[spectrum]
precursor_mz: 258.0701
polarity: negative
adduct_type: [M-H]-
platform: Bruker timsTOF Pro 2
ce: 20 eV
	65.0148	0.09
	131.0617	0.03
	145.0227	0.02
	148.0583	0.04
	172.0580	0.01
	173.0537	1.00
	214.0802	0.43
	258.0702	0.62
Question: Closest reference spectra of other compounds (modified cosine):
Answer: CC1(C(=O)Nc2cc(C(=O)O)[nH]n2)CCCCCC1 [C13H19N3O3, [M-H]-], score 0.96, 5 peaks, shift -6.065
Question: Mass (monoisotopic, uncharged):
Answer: 259.0768
Question: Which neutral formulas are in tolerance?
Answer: C10H11F2N3O3 (+2.0 ppm), C7H18ClN3O3S (+6.3 ppm), C8H8F3N7 (-7.5 ppm); 24 CHNOPSFCl formulas within 10 ppm
Question: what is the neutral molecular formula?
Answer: C10H11F2N3O3
Question: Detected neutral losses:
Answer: CO2 (carbon dioxide) to 214.0802
Question: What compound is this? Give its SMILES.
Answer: O=C(O)c1cc(NC(=O)C2(C(F)F)CCC2)n[nH]1
